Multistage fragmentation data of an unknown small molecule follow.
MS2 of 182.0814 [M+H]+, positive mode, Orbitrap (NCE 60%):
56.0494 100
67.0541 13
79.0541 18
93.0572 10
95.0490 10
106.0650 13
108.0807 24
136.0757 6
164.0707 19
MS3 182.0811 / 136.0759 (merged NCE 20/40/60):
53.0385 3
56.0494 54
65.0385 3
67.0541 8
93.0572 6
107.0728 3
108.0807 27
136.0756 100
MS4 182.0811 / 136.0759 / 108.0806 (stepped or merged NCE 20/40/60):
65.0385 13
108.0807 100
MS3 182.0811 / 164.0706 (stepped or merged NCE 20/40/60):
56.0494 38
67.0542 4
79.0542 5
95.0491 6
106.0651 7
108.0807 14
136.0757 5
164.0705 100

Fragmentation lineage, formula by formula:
C9H12NO3+, minus CH2O2 gives C8H10NO+, minus CO gives C7H10N+
C9H12NO3+, minus H2O gives C9H10NO2+
formula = C9H11NO3
smiles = Cc1cc(C)c(C(=O)O)c(=O)n1C
